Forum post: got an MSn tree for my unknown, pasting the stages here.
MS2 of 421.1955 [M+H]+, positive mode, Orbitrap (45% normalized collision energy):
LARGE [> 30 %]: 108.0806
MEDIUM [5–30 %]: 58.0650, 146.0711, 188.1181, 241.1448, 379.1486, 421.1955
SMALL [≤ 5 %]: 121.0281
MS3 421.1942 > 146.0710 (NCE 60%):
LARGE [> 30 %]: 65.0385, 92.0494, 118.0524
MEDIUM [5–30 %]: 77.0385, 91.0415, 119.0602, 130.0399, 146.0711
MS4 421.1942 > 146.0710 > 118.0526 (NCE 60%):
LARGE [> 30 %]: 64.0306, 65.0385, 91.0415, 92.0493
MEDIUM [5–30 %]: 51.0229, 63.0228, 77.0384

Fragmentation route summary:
C20H24F3N6O+ -(C12H16F3N3O)-> C8H8N3+ -(CH2N)-> C7H6N2+
Formula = C20H23F3N6O
Smiles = CC(C)n1c(N2CC3CN(Cc4nnc(C(F)(F)F)o4)CC3C2)nc2ccccc21
